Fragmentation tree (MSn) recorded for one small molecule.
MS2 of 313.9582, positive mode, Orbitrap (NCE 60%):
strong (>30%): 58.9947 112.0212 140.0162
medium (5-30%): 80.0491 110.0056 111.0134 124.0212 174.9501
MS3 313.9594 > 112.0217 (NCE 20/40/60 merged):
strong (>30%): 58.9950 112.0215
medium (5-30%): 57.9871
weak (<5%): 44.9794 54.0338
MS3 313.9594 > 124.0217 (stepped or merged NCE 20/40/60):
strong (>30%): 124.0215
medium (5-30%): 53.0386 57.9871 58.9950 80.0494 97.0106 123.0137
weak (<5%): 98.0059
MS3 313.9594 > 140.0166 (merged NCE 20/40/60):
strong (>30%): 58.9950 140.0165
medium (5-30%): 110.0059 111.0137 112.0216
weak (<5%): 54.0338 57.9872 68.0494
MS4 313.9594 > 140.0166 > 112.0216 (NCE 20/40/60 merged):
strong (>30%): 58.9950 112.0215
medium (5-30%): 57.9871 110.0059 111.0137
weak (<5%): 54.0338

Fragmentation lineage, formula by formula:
C10H9BrN3O2S+ -(C5H3BrN2O2)-> C5H6NS+
C10H9BrN3O2S+ -(C4H3BrN2O2)-> C6H6NS+
C10H9BrN3O2S+ -(C4H3BrN2O)-> C6H6NOS+ -(CO)-> C5H6NS+
Adduct	[M+H]+
Formula	C10H8BrN3O2S
Smiles	Brc1cnc(OC2(c3nccs3)COC2)nc1
